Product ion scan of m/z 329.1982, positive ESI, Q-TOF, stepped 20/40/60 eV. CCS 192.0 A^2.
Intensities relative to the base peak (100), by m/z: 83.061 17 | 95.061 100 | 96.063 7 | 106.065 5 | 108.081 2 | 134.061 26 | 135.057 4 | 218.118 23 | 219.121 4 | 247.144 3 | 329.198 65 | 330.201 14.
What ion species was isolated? [M+H]+. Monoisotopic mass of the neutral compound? 328.1899. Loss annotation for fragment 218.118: C5H9N3. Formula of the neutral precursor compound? C18H24N4O2. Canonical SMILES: n1ccc(CNC(=O)c2ccc(NC(=O)CC(C)C)c(C)c2)n1C.
